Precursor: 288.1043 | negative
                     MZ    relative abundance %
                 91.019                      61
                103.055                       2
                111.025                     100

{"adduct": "[M-H]-", "formula": "C16H16FNO3", "smiles": "O=C(NCCc1ccc(CO)cc1)c1c(O)cccc1F", "instrument": "Bruker timsTOF Pro 2", "collision_energy": "60 eV", "ccs": "163.4"}
